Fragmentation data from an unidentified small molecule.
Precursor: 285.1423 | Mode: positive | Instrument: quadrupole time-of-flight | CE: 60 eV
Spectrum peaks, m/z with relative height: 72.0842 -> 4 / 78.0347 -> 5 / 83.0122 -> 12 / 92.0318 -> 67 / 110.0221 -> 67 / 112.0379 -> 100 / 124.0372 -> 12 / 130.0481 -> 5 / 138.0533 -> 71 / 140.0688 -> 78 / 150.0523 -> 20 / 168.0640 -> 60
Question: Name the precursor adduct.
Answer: [M+H]+
Question: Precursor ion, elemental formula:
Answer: C11H20F3N2O3+
Question: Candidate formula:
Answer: C11H19F3N2O3
Question: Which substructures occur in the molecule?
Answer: amide, alcohol, tertiary amine, morpholine, trifluoromethyl
Question: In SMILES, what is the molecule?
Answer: CC(C)(O)CNC(=O)C1COCCN1CC(F)(F)F
